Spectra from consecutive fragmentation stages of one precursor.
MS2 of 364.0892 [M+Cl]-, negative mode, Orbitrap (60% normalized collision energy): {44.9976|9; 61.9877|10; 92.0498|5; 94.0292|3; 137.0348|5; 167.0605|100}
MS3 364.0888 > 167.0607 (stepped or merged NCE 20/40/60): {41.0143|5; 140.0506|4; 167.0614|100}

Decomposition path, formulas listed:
C17H19ClN3O2S- -(C6H12ClNO2S)-> C11H7N2-
Formula: C17H19N3O2S
Smiles: O=C(NCCc1ccncc1)c1ccc(OC2CCSC2)nc1
